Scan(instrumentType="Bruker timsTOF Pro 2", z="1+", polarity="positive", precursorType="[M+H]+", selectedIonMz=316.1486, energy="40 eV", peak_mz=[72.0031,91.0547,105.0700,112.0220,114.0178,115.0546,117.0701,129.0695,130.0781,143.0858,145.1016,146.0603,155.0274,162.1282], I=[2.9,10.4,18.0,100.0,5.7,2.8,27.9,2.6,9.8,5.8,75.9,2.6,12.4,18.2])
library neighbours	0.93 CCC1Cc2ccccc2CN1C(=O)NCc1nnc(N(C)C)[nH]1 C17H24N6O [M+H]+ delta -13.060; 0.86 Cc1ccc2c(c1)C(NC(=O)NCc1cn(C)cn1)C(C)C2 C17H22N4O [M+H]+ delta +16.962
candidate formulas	C17H21N3OS (+2.5 ppm), C12H27FNO3PS (-6.4 ppm), C18H22NO2P (+8.0 ppm), C17H18FN3O2 (+9.6 ppm); 35 CHNOPSFCl formulas within 10 ppm
formula	C17H21N3OS
fragments	162.1282 C11H16N+; 155.0274 C6H7N2OS+; 145.1016 C11H13+; 130.0781 C10H10+; 117.0701 C9H9+; 112.0220 C5H6NS+; 105.0700 C8H9+; 91.0547 C7H7+
rdbe	9
smiles	CCC1Cc2ccccc2CN1C(=O)NCc1nc(C)cs1
